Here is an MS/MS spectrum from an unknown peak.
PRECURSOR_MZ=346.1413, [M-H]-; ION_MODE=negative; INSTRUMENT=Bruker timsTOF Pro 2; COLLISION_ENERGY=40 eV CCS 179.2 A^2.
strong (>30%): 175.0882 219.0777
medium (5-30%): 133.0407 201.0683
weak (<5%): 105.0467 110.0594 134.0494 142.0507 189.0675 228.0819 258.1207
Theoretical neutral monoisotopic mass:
347.1481
Give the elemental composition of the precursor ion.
C17H20N3O5-
Main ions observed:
219.0777 C11H11N2O3-, 201.0683 C11H9N2O2-, 175.0882 C10H11N2O-, 133.0407 C7H5N2O-, 105.0467 C6H5N2-
The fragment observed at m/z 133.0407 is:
C7H5N2O-
Which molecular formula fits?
C17H21N3O5
Detected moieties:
carboxylic acid, amide, lactam, pyridine, morpholine
Please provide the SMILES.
O=C(O)CC1CN(C(=O)C2CC(=O)N(Cc3ccccn3)C2)CCO1
